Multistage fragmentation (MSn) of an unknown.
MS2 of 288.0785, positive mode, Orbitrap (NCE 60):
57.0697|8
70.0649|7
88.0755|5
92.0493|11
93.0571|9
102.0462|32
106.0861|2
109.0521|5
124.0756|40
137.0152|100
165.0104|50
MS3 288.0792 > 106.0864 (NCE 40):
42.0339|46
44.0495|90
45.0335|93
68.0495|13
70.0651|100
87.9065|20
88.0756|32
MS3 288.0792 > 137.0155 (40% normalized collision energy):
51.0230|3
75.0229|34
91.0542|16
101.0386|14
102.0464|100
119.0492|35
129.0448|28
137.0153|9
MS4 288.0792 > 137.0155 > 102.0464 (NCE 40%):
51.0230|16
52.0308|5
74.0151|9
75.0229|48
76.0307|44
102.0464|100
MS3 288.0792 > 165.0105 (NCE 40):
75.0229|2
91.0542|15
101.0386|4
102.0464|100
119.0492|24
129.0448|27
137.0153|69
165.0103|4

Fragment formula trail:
C16H15ClNO2+ -(C8H9NO2)-> C8H6Cl+ -(Cl)-> C8H6+
C16H15ClNO2+ -(C7H9NO)-> C9H6ClO+
Adduct: [M+H]+
Formula: C16H14ClNO2
Smiles: c1cc(Cl)ccc1C=CC(=O)Nc1cccc(OC)c1
